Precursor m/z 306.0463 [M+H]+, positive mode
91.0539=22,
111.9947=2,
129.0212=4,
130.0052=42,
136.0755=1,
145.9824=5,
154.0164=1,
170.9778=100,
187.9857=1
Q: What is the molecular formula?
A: C14H12ClN3OS
Q: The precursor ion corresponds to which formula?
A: C14H13ClN3OS+
Q: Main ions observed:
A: 170.9778 C6H4ClN2S+, 129.0212 C5H6ClN2+, 91.0539 C7H7+
Q: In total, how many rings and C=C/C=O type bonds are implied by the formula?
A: 10
Q: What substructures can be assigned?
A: amide; benzene ring; pyridine; aryl chloride
Q: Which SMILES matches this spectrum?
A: c1(NC(=S)NC(=O)Cc2ccccc2)ccc(Cl)cn1
Q: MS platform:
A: Orbitrap ID-X
Q: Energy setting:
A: 60% (normalized)
